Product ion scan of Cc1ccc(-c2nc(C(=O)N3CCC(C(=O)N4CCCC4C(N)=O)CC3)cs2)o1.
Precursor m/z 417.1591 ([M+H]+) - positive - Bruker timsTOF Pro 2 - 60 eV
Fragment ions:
peakList = [(192.0122, 1000), (120.0449, 476), (164.0170, 155), (210.0226, 31)]
CCS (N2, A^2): 190.2
